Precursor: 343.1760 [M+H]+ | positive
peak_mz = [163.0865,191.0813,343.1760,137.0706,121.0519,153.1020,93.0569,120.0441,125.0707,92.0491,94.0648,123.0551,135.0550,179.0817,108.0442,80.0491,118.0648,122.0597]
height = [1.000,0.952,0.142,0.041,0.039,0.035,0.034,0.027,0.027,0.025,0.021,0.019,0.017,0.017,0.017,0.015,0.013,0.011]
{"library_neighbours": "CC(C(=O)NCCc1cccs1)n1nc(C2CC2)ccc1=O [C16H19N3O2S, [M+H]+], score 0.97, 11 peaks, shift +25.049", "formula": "C18H22N4O3", "fragments": "191.0813 C10H11N2O2+; 163.0865 C9H11N2O+; 137.0706 C7H9N2O+", "smiles": "CCOc1cc(CNC(=O)C(C)n2nc(C3CC3)ccc2=O)ccn1", "instrument": "Orbitrap ID-X", "collision_energy": "stepped or merged NCE 20/30/60"}
